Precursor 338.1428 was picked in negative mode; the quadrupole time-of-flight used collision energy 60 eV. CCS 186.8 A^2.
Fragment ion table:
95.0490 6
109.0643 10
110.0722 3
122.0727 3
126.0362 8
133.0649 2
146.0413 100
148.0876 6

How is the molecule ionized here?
[M-H]-
How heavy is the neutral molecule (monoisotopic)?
339.1495
What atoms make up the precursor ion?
C18H17FN5O-
List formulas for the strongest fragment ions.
148.0876 C8H10N3-; 146.0413 C9H5FN-; 110.0722 C5H8N3-
Going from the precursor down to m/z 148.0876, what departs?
C10H7FN2O
Molecular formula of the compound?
C18H18FN5O
Identify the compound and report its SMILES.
CCc1nc2n(n1)CC(NC(=O)c1cnc3ccc(F)cc3c1)CC2
